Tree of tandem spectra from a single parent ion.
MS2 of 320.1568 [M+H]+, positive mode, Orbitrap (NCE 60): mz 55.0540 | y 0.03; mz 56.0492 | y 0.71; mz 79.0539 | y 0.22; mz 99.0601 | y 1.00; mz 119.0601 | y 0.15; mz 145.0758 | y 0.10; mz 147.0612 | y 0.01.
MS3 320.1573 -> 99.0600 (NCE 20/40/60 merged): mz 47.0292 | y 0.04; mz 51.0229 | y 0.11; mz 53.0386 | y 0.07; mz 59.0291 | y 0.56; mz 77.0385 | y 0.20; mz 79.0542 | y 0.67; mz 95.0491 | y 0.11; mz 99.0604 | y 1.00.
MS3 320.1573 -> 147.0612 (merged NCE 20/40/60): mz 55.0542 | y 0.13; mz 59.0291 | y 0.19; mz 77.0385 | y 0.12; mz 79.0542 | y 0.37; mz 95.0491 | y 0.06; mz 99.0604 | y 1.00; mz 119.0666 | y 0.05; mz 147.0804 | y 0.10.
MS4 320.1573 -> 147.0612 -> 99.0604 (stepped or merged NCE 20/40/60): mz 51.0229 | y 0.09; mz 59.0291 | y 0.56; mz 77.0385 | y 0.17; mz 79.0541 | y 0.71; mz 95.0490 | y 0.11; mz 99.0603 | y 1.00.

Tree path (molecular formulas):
C17H20F2N3O+ -(C11H12FN3O)-> C6H8F+
C17H20F2N3O+ -(C10H11N3)-> C7H9F2O+ -(CHFO)-> C6H8F+
formula	C17H19F2N3O
smiles	O=C(C1CCC(F)(F)CC1)N1CC(n2cnc3ccccc32)C1
